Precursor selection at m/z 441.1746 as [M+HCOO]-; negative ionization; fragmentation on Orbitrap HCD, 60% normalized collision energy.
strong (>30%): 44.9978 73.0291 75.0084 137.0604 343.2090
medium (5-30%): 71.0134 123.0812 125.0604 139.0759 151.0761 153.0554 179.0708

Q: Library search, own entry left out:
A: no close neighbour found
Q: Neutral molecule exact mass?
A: 396.1784
Q: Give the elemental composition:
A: C20H28O8
Q: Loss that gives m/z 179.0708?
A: C11H18O7
Q: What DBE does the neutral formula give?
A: 7
